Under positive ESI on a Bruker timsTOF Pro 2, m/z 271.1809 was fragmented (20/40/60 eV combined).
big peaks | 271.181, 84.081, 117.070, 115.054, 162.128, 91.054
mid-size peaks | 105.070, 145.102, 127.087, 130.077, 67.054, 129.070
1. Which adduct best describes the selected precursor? [M+H-H2O]+
2. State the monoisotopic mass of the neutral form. 288.1838
3. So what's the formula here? C17H24N2O2
4. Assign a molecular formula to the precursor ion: C17H23N2O+
5. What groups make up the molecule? alcohol; urea; benzene ring
6. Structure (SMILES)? c1ccc(C2(CNC(=O)NCC3(O)CCC3)CC2)c(C)c1
